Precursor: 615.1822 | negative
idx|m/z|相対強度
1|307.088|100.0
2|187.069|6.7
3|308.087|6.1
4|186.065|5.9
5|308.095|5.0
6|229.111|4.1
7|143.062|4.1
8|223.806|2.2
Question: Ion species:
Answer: [2M-H]-
Question: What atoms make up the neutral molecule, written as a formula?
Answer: C13H16N4O3S
Question: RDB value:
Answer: 8
Question: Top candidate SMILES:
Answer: CS(=O)(=O)N1CCN(C(=O)c2n[nH]c3ccccc23)CC1
Question: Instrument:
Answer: Bruker timsTOF Pro 2
Question: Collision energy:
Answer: stepped 20/40/60 eV
Question: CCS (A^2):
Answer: 236.2
